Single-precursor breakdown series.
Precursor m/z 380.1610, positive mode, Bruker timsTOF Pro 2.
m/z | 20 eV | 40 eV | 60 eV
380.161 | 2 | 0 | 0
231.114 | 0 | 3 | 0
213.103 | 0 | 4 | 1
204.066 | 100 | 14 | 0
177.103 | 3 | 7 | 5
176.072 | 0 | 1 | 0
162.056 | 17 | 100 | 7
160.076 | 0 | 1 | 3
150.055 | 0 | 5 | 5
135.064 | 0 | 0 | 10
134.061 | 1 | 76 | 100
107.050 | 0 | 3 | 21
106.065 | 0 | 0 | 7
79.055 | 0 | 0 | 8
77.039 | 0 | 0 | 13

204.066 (C11H10NO3+) is most intense at low collision energy but is overtaken by 134.061 (C8H8NO+) at high collision energy.
Which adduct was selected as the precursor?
[M+H]+
Fragmentation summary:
204.066 C11H10NO3+, 162.056 C9H8NO2+, 134.061 C8H8NO+, 107.050 C7H7O+, 77.039 C6H5+
Which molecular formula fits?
C21H21N3O4
What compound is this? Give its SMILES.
O=C(CCN1C(=O)COc2ccccc21)Nc1cccc(N2CCCC2=O)c1
Name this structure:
3-(3-oxo-3,4-dihydro-2H-1,4-benzoxazin-4-yl)-N-[3-(2-oxopyrrolidin-1-yl)phenyl]propanamide
